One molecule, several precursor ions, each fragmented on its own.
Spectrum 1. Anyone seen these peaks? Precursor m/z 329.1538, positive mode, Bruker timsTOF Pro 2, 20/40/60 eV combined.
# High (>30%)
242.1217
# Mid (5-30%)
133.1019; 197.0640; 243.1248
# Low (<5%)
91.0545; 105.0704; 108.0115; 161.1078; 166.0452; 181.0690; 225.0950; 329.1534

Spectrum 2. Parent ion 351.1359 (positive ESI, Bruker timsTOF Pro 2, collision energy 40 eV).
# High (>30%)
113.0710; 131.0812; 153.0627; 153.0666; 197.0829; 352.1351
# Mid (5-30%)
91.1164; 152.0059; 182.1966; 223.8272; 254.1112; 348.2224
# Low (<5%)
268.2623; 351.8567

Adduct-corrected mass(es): 328.1465 from 329.1538 as [M+H]+; 328.1467 from 351.1359 as [M+Na]+.
FORMULA: C15H24N2O4S
FRAGMENTS: from the [M+H]+ precursor, 242.1217 C12H20NO2S+, 197.0640 C10H13O2S+, 133.1019 C10H13+
SMILES: C(CNC(=O)NCCO)S(=O)(=O)c1ccc(C(C)(C)C)cc1
